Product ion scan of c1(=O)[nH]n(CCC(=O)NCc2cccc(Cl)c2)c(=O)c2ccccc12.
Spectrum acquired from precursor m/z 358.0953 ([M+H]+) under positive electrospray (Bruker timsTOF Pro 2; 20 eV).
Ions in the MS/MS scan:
tall [over 30%] | 217.0614 [C11H9N2O3+]
medium [5 to 30%] | 163.0507 [C8H7N2O2+]	175.0507 [C9H7N2O2+]	196.0525 [C10H11ClNO+]	358.0945 [C18H17ClN3O3+]
short [up to 5%] | 142.0422 [C7H9ClN+]
Collision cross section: 183.6
